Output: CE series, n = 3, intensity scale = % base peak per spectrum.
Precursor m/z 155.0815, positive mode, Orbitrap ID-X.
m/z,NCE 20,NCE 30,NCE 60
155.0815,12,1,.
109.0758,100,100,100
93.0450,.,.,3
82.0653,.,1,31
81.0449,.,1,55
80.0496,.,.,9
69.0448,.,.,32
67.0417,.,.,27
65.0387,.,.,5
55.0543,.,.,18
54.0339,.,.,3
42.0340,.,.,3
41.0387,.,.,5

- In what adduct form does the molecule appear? [M+H]+
- Anyone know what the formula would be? C7H10N2O2
- SMILES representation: C(C)(C)(C(=O)O)c1cnc[nH]1
